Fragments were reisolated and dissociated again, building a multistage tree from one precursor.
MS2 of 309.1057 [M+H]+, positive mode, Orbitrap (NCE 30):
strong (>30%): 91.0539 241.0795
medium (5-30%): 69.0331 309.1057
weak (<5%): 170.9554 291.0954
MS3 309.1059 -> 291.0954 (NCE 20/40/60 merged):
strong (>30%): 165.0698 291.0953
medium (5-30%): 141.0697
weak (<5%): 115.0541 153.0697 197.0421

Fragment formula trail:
C18H17N2OS+ -(H2O)-> C18H15N2S+
formula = C18H16N2OS
smiles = O=C(Nc1ncc(Cc2cccc3ccccc23)s1)C1CC1
